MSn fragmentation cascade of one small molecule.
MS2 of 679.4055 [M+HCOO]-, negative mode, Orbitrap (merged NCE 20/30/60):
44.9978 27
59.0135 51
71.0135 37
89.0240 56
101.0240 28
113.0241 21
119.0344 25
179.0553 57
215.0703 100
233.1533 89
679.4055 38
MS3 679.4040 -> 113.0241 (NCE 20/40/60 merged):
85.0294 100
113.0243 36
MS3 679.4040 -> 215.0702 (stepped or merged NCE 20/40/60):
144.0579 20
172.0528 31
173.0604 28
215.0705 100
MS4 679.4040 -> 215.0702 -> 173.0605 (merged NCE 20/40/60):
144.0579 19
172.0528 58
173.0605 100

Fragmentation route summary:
C37H59O11- -(C32H54O8)-> C5H5O3-
Give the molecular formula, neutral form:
C36H58O9
Classification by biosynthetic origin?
Terpenoids > Triterpenoids > Cucurbitane triterpenoids
Proposed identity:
Momordicoside L
Any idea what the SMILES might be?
CC(CC=CC(C)(C)O)C1CCC2(C)C3C(OC4OC(CO)C(O)C(O)C4O)C=C4C(CCC(O)C4(C)C)C3(C=O)CCC12C
Q: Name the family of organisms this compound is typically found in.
Cucurbitaceae
